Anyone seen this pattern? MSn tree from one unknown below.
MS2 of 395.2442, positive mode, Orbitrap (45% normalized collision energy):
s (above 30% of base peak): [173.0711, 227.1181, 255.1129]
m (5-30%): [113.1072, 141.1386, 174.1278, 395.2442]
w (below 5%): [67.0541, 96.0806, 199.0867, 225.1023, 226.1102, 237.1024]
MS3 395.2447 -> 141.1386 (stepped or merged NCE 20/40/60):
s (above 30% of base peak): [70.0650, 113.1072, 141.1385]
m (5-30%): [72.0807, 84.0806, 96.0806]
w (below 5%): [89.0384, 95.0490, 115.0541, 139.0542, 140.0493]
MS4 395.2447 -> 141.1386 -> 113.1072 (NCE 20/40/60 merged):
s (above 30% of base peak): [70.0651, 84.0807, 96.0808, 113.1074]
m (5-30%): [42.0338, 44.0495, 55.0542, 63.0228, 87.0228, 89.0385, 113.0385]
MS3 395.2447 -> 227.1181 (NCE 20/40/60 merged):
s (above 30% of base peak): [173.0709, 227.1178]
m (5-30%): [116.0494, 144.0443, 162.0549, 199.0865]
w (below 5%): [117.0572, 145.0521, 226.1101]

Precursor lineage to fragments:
C23H31N4O2+ -(C15H14N2O2)-> C8H17N2+ -(C2H4)-> C6H13N2+
C23H31N4O2+ -(C9H16N2O)-> C14H15N2O+
{"adduct": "[M+H]+", "formula": "C23H30N4O2", "smiles": "O=C(C1CCN(c2ccc3cccc(O)c3n2)CC1)N1CCC(N2CCCC2)C1"}
